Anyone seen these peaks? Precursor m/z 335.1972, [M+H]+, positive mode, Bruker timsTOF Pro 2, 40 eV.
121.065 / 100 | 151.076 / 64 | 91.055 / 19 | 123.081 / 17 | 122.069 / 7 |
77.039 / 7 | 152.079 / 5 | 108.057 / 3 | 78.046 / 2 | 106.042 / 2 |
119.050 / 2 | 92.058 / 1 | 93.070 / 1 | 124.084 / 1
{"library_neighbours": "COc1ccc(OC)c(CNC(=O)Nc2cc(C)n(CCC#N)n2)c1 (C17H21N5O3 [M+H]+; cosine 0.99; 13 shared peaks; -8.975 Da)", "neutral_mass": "334.1893", "formula": "C18H26N2O4", "precursor_ion": "C18H27N2O4+", "fragments": "151.076 C9H11O2+, 121.065 C8H9O+, 91.055 C7H7+", "smiles": "COc1ccc(OC)c(CN2CCN(C(=O)C3CCCO3)CC2)c1"}
